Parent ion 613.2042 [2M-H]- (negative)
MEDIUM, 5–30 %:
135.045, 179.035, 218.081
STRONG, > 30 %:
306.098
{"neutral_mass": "307.1056", "formula": "C15H17NO6", "groups": "carboxylic acid, amide, benzene ring, morpholine", "smiles": "O=C(O)CC1CN(C(=O)c2cccc3c2OCCO3)CCO1", "instrument": "Bruker timsTOF Pro 2", "collision_energy": "stepped 20/40/60 eV", "ccs": "233.4"}
